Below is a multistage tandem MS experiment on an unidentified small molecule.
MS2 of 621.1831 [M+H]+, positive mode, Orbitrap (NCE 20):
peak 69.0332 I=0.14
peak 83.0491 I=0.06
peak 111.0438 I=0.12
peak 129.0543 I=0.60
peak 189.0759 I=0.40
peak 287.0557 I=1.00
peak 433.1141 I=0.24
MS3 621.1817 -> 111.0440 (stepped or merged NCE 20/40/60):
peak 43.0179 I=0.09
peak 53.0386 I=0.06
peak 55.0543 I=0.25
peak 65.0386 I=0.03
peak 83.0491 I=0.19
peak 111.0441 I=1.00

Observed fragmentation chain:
C29H33O15+ -(C23H26O13)-> C6H7O2+
Question: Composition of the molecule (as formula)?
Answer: C29H32O15
Question: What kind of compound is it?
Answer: Flavonoids / Flavonoid glycosides
Question: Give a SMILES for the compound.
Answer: CC(=O)OC1C(C)OC(Oc2c(-c3ccc(O)cc3)oc3cc(OC4OC(C)C(O)C(O)C4O)cc(O)c3c2=O)C(O)C1O
Question: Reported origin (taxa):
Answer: Epimedium sutchuenense, Dryopteris crassirhizoma
